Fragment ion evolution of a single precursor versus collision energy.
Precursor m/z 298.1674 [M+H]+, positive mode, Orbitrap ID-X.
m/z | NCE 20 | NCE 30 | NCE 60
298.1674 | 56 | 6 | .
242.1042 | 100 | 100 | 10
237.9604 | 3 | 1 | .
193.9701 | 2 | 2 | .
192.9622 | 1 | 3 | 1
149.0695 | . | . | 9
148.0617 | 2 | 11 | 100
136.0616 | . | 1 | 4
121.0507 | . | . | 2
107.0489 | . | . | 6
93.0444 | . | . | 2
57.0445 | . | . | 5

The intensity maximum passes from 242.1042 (C12H12N5O+) at low energy to 148.0617 (C6H6N5+) at high energy.
Which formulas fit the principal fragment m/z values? 242.1042 C12H12N5O+; 148.0617 C6H6N5+
Which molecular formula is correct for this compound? C16H19N5O
Please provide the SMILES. CC(C)(C)n1nc(Cc2ccccc2O)c2c(N)ncnc21
Which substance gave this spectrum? 2OH-BNPP1
